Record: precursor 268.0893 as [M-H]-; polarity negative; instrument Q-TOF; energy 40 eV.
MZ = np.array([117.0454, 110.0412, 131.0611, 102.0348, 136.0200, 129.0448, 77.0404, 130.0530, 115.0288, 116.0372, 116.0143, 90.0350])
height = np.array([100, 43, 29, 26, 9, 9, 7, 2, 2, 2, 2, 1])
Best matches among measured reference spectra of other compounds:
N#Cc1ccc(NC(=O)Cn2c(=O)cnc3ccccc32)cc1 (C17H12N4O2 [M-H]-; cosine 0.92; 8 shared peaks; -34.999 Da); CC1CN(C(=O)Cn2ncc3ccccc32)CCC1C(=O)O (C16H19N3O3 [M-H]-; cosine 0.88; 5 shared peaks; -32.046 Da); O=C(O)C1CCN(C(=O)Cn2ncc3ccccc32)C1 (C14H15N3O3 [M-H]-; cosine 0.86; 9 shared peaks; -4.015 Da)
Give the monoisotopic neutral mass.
269.0964
Which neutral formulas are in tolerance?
C15H12FN3O (+0.5 ppm), C18H11N3 (+4.8 ppm), C10H12F5N3 (+5.3 ppm); 21 CHNOPSFCl formulas within 10 ppm
What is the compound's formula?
C15H12FN3O
Which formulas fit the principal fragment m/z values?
136.0200 C7H3FNO-, 131.0611 C8H7N2-, 117.0454 C7H5N2-, 110.0412 C6H5FN-, 102.0348 C7H4N-
Enter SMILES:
c1cc(NC(=O)Cn2ncc3ccccc32)ccc1F
